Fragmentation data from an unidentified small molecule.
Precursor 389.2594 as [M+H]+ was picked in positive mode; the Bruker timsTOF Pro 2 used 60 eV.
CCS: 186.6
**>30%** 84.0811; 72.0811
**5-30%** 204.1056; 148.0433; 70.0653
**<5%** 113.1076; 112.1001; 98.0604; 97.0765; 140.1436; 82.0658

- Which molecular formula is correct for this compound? C18H36N4O3S
- Which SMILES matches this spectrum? C(CN(C)C)N1CCN(C(=O)C2CCCCN2S(=O)(=O)CCCC)CC1
